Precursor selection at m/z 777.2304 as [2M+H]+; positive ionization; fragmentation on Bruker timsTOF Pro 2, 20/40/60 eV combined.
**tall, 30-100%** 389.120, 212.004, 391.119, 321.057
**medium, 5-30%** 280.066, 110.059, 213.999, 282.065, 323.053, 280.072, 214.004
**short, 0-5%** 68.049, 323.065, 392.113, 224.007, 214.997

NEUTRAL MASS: 388.1125
FORMULA: C19H21ClN4OS
PRECURSOR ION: C38H43Cl2N8O2S2+
FRAGMENTS: 389.120 C19H22ClN4OS+, 321.057 C14H14ClN4OS+, 212.004 C8H7ClN3S+, 110.059 C6H8NO+
SMILES: n1nc(-c2ccccc2Cl)n(C2CCCC2)c1SCc1c(C)noc1C
NAME: 3-(2-chlorophenyl)-4-cyclopentyl-5-{[(3,5-dimethyl-1,2-oxazol-4-yl)methyl]sulfanyl}-4H-1,2,4-triazole
